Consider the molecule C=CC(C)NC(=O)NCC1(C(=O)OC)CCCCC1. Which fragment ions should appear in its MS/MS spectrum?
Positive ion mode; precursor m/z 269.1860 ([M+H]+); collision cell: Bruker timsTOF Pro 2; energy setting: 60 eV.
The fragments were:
95.0861 -- 100 | 67.0543 -- 48 | 83.0856 -- 42 | 93.0702 -- 24 | 79.0547 -- 11 | 65.0391 -- 7 | 91.0545 -- 4 | 94.0680 -- 4
CCS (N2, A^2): 161.0
